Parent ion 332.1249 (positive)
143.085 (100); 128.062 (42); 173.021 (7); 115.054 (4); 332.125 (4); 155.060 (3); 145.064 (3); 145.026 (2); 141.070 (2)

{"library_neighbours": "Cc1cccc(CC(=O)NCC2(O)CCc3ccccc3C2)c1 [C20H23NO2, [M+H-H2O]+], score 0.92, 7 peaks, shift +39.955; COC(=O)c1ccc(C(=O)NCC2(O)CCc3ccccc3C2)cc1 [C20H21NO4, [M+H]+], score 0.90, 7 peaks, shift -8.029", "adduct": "[M+H-H2O]+", "neutral_mass": "349.1290", "candidate_formulas": "C19H18F3NO2 (-2.2 ppm), C11H20ClF4N5O (-3.0 ppm), C14H24FN3O2S2 (-3.5 ppm); 39 CHNOPSFCl formulas within 5 ppm", "formula": "C19H18F3NO2", "smiles": "O=C(NCC1(O)CCc2ccccc2C1)c1ccccc1C(F)(F)F", "instrument": "Orbitrap ID-X", "collision_energy": "merged NCE 20/30/60"}
